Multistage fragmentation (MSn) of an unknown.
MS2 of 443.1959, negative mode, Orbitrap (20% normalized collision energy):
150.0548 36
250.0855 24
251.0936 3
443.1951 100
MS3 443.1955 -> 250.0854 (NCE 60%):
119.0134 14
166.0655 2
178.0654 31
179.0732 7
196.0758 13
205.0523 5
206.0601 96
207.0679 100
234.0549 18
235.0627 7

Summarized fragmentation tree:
C27H27N2O4- -(C11H15NO2)-> C16H12NO2-
Adduct	[M-H]-
Formula	C27H28N2O4
Smiles	CCOc1ccc(C(CNC(=O)c2cccc(OC)c2)c2c[nH]c3ccccc23)cc1OC
